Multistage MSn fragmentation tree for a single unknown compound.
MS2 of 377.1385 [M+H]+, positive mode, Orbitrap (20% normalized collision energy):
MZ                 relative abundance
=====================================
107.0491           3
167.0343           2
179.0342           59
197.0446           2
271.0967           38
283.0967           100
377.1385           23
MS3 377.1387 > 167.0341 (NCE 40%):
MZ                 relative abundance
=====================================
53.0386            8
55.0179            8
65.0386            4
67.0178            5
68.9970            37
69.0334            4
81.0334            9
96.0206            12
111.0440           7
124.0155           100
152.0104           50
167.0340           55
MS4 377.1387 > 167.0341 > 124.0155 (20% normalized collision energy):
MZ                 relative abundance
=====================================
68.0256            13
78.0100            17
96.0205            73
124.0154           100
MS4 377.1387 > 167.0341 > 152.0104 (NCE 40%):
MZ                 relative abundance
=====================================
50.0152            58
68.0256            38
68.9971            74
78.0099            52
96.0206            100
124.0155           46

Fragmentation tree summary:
C23H21O5+ -(C15H14O)-> C8H7O4+ -(C2H3O)-> C6H4O3+
C23H21O5+ -(C15H14O)-> C8H7O4+ -(CH3)-> C7H4O4+
- Deduce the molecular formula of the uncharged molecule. C23H20O5
- 2D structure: COc1cc(O)c(Cc2ccccc2O)c(O)c1C(=O)C=Cc1ccccc1
